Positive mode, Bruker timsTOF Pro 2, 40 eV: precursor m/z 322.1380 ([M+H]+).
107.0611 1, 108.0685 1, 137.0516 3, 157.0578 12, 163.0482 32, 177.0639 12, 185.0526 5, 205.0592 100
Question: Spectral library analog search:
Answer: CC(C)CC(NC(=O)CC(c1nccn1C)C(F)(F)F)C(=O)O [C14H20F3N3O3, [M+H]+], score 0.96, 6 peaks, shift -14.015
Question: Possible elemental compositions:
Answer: C13H18F3N3O3 (+2.2 ppm), C12H23ClF3NO3 (-3.5 ppm), C7H19F3N7O2P (+5.4 ppm); 42 CHNOPSFCl formulas within 10 ppm
Question: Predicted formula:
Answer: C13H18F3N3O3
Question: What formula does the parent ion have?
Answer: C13H19F3N3O3+
Question: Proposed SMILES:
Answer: CCCC(NC(=O)CC(c1nccn1C)C(F)(F)F)C(=O)O
